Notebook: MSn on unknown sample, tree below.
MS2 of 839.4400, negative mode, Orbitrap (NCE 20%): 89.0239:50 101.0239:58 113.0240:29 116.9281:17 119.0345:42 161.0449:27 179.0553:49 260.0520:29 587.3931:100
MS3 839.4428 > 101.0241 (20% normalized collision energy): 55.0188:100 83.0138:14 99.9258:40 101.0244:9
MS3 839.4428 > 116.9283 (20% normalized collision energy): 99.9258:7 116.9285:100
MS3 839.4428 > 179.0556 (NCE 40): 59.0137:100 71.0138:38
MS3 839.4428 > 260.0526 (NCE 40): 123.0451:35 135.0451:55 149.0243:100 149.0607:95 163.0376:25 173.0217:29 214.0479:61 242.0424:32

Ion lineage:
C43H67O16- -(C39H62O13)-> C4H5O3-
C43H67O16- -(C37H56O10)-> C6H11O6-
1. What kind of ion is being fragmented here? [M+HCOO]-
2. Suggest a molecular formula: C42H66O14
3. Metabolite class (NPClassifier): Terpenoids > Triterpenoids
4. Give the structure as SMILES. CC1CCC2(C(=O)OC3OC(CO)C(O)C(O)C3O)CCC3(C(=O)O)C(=CCC4C5(C)CCC(OC6OC(C)C(O)C(O)C6O)C(C)(C)C5CCC43C)C2C1C
5. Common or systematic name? Quinovic acid 3-O-(6-deoxy-beta-D-glucopyranoside) 28-O-beta-D-glucopyranosyl ester
